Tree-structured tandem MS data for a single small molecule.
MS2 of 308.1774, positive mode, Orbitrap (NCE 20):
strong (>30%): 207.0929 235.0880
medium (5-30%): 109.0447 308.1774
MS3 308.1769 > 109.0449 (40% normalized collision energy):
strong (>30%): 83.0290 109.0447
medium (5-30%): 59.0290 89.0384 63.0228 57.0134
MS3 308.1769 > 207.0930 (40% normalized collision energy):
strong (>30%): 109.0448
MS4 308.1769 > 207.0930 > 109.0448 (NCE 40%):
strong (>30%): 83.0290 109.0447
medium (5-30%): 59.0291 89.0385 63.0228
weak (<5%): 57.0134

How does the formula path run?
C16H23FN3O2+ -(C9H17N3O2)-> C7H6F+
C16H23FN3O2+ -(C5H11NO)-> C11H12FN2O+ -(C4H6N2O)-> C7H6F+
{"adduct": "[M+H]+", "formula": "C16H22FN3O2", "smiles": "CC(C)CNC(=O)CN1CCN(Cc2ccc(F)cc2)C1=O", "name": "2-{3-[(4-FLUOROPHENYL)METHYL]-2-OXOIMIDAZOLIDIN-1-YL}-N-(2-METHYLPROPYL)ACETAMIDE"}
